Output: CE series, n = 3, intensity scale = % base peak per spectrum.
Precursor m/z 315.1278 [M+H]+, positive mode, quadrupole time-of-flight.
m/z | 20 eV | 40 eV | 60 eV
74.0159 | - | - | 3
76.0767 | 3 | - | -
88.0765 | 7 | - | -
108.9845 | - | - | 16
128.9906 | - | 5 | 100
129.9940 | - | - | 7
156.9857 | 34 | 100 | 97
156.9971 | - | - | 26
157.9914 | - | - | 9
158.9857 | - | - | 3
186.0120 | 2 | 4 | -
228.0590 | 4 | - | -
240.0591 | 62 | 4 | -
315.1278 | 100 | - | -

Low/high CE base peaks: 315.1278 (C15H21ClFN2O2+) / 128.9906 (C6H3ClF+).
FORMULA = C15H20ClFN2O2
SMILES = C1CC(OCCCN)CCN1C(=O)c1cccc(F)c1Cl
